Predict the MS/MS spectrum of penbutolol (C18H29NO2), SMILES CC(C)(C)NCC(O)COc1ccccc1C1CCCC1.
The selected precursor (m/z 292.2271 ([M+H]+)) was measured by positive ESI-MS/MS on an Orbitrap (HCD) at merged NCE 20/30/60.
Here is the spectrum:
m/z=236.164 abundance=100 assignment=C14H22NO2+
m/z=292.227 abundance=60 assignment=C18H30NO2+
m/z=74.060 abundance=24 assignment=C3H8NO+
m/z=201.127 abundance=18 assignment=C14H17O+
m/z=56.049 abundance=18 assignment=C3H6N+
m/z=133.065 abundance=16 assignment=C9H9O+
m/z=168.102 abundance=16 assignment=C9H14NO2+
m/z=105.069 abundance=13 assignment=C8H9+
m/z=57.070 abundance=12 assignment=C4H9+
m/z=121.064 abundance=7 assignment=C8H9O+
m/z=69.070 abundance=4 assignment=C5H9+
m/z=107.049 abundance=4 assignment=C7H7O+
m/z=91.054 abundance=3 assignment=C7H7+
m/z=189.127 abundance=2 assignment=C13H17O+
m/z=175.112 abundance=2 assignment=C12H15O+
m/z=150.091 abundance=2 assignment=C9H12NO+
